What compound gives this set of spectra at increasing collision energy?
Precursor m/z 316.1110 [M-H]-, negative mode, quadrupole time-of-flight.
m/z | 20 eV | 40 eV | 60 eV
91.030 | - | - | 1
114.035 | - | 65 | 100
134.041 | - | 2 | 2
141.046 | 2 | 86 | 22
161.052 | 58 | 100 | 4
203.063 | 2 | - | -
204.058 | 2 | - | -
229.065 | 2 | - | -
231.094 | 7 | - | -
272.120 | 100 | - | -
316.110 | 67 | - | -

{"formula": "C16H16FN3O3", "smiles": "CC(NC(=O)c1ccc(-n2cccn2)c(F)c1)(C(=O)O)C1CC1"}
